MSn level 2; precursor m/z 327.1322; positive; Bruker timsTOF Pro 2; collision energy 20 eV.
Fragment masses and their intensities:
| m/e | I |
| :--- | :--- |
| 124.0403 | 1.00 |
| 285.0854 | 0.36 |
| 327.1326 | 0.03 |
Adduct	[M+H]+
Candidate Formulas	C19H19FN2S (-1.1 ppm), C11H23N2O7P (+1.9 ppm), C16H17F3N2O2 (+2.2 ppm), C15H19FN2O5 (-8.8 ppm), C14H25F2O2PS (-9.7 ppm); 54 CHNOPSFCl formulas within 10 ppm
Formula	C16H17F3N2O2
Precursor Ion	C16H18F3N2O2+
Fragments	285.0854 C13H12F3N2O2+, 124.0403 C6H6NO2+
Smiles	CCc1ocnc1C(=O)N(c1cccc(C(F)(F)F)c1)C(C)C
Name	5-ethyl-N-(propan-2-yl)-N-[3-(trifluoromethyl)phenyl]-1,3-oxazole-4-carboxamide
